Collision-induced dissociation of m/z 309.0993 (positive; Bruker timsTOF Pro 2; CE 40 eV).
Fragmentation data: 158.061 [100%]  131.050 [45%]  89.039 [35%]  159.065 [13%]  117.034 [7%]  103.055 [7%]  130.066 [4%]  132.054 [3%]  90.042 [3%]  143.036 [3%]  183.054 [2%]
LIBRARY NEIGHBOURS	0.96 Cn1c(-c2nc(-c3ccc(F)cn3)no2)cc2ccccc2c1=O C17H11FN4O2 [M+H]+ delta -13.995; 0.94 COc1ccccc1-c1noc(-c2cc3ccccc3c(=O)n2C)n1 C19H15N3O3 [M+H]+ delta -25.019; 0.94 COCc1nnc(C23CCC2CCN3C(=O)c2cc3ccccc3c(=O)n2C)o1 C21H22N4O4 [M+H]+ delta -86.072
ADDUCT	[M+H]+
CANDIDATE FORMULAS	C8H14ClFN8O2 (+2.6 ppm), C8H16F4N4O2S (-3.2 ppm), C16H12N4O3 (+3.5 ppm), C12H17FO8 (+4.1 ppm), C11H18FN2O5P (-5.6 ppm); 55 CHNOPSFCl formulas within 10 ppm
FORMULA	C16H12N4O3
PRECURSOR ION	C16H13N4O3+
FRAGMENTS	158.061 C10H8NO+, 130.066 C9H8N+
SMILES	c1(C)ocnc1-c1noc(-c2cc3ccccc3c(=O)n2C)n1
